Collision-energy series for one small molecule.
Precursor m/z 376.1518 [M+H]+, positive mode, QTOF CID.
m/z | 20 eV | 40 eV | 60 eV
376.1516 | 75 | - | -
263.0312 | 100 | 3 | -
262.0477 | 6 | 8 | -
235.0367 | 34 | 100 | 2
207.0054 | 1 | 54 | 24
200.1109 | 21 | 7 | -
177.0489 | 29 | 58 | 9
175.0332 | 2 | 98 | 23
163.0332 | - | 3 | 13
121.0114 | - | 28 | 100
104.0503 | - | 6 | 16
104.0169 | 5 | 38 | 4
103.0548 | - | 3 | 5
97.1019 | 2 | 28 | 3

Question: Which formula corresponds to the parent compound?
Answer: C19H25N3OS2
Question: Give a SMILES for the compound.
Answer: CC(SCc1nnc(-c2ccccc2)s1)C(=O)NC1CCCCC1C
